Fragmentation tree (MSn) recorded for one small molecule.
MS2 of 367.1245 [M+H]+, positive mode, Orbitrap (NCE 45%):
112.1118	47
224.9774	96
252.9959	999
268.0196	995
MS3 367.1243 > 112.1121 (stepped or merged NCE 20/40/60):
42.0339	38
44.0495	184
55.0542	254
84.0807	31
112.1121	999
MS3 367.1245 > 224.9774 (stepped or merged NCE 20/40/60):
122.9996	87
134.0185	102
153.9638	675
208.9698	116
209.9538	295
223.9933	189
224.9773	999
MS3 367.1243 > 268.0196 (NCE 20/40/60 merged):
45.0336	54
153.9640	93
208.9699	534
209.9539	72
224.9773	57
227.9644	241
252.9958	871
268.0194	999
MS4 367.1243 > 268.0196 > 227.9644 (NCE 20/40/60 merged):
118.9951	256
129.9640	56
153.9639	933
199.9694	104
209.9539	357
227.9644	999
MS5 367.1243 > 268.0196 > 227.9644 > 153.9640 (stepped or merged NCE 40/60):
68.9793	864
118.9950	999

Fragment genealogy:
C18H24ClN2O2S+ -(C11H10ClNO2S)-> C7H14N+
C18H24ClN2O2S+ -(C8H18N2)-> C10H6ClO2S+
C18H24ClN2O2S+ -(C6H13N)-> C12H11ClNO2S+
1. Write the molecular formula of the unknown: C18H23ClN2O2S
2. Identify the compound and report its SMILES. COc1c(C(=O)NCCN2CCCCC2C)sc2cc(Cl)ccc12
